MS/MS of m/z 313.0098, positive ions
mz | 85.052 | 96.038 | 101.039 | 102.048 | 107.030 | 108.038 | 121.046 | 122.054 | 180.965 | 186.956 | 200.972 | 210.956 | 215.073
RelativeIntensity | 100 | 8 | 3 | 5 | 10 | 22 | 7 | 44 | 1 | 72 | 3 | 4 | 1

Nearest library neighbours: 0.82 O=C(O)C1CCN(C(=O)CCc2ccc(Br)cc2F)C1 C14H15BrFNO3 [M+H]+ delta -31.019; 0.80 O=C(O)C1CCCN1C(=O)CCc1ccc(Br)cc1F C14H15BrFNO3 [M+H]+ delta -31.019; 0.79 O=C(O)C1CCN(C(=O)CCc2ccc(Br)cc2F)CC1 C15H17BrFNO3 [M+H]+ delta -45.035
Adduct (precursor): [M+H]+
Predicted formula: C11H10BrFN4O
Peak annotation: 210.956 C9H5BrF+, 186.956 C7H5BrF+, 122.054 C8H7F+, 121.046 C8H6F+, 108.038 C7H5F+, 107.030 C7H4F+, 96.038 C6H5F+, 85.052 C2H5N4+
SMILES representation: N(C(=O)CCc1ccc(Br)cc1F)c1nnc[nH]1
Instrument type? Bruker timsTOF Pro 2
Collision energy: 60 eV
Collision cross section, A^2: 161.7
